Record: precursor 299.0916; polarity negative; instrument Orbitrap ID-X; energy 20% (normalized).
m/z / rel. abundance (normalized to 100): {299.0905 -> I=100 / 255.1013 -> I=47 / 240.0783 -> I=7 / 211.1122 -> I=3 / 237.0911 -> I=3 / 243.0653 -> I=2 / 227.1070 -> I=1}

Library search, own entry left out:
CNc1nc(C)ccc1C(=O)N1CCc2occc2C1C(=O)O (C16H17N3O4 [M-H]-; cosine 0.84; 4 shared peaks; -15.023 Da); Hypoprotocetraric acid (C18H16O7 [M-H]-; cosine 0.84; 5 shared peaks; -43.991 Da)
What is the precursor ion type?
[M-H]-
Formulas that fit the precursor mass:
C9H20N2O7S (-0.8 ppm), C17H16O5 (-3.0 ppm), C10H21FN2O3S2 (+3.7 ppm), C9H18ClFN4O4 (-3.9 ppm); 21 CHNOPSFCl formulas within 5 ppm
What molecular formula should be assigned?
C17H16O5
Assigned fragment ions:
255.1013 C16H15O3-, 240.0783 C15H12O3-
Neutral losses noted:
CO2 (carbon dioxide) to 255.1013
Is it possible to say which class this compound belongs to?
Depsides and depsidones
SMILES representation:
c1(C)c(O)cc(C)c2c1OC(=O)c1c(C)cc(O)c(C)c1O2
